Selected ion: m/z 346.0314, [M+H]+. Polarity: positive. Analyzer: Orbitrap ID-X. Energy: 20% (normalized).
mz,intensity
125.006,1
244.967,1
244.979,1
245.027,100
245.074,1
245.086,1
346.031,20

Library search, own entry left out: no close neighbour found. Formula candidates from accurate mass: C15H11N3O3S2 (-0.2 ppm), C8H12ClF4NO7 (+0.8 ppm), C13H5F2N7OS (-0.9 ppm), C15H9ClFN5S (-2.9 ppm); 61 CHNOPSFCl formulas within 5 ppm. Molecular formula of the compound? C15H11N3O3S2. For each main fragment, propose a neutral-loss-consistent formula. 245.027 C13H9O3S+. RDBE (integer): 12. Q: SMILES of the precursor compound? O=C(Nc1nncs1)c1ccc(S(=O)(=O)c2ccccc2)cc1.
